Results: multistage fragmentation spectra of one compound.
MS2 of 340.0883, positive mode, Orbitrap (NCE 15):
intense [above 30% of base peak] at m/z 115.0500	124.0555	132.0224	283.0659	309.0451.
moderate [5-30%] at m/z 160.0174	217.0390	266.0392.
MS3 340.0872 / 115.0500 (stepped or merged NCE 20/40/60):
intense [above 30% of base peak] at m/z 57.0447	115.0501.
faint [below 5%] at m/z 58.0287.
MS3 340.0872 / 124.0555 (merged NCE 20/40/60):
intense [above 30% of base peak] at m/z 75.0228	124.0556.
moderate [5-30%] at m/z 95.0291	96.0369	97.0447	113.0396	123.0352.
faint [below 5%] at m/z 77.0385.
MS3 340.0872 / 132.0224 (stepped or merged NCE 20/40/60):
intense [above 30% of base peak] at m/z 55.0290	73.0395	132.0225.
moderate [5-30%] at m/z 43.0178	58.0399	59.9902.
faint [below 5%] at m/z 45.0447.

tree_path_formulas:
C13H15FN5O3S+, minus C9H8FN3OS gives C4H7N2O2+
C13H15FN5O3S+, minus C6H8N4O3S gives C7H7FN+
C13H15FN5O3S+, minus C10H9FN2O2 gives C3H6N3OS+
Adduct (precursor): [M+H]+. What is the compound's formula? C13H14FN5O3S. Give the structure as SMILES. CNC(=O)NC(=O)CSc1nnc(CNc2ccc(F)cc2)o1.
